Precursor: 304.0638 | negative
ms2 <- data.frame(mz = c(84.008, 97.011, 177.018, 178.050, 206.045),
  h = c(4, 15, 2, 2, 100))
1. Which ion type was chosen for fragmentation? [M-H]-
2. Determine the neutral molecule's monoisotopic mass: 305.0722
3. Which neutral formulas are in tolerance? C10H16ClN5O2S (-0.8 ppm), C10H22Cl2NO3P (-1.2 ppm), C11H8F5N5 (+3.6 ppm), C15H15NO4S (-3.6 ppm), C9H14F3NO7 (-3.8 ppm); 28 CHNOPSFCl formulas within 5 ppm
4. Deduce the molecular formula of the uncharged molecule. C15H15NO4S
5. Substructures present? amide; alcohol; benzene ring; thiophene
6. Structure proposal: Cc1ccsc1C(O)CNC(=O)c1ccc2c(c1)OCO2
7. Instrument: Orbitrap ID-X
8. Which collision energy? 30% (normalized)
